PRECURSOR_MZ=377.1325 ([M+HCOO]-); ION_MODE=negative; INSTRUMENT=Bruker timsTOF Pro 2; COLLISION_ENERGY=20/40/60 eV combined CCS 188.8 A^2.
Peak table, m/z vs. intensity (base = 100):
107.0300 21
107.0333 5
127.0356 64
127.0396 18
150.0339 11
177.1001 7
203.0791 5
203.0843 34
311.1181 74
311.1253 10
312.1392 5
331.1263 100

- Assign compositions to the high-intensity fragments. 331.1263 C18H17F2N2O2-, 311.1181 C18H16FN2O2-, 127.0356 C7H5F2-, 107.0300 C7H4F-
- Fragment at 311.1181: C18H16FN2O2-
- From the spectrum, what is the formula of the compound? C18H18F2N2O2
- Which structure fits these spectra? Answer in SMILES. Cc1cccc(C(=O)NCCNC(=O)Cc2cc(F)ccc2F)c1
